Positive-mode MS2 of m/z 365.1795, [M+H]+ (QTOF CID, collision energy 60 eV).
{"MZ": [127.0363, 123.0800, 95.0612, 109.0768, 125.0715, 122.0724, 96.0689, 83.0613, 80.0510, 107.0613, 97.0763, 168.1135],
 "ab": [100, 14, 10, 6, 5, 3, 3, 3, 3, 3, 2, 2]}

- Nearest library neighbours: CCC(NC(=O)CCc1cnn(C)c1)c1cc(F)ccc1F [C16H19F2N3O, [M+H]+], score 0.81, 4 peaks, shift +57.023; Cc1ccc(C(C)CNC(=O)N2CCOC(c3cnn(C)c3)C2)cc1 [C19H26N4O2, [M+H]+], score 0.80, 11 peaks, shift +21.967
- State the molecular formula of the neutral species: C18H22F2N4O2
- What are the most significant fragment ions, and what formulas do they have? 127.0363 C7H5F2+; 125.0715 C6H9N2O+
- Elucidated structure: CCC(NC(=O)N1CCOC(c2cnn(C)c2)C1)c1ccc(F)cc1F
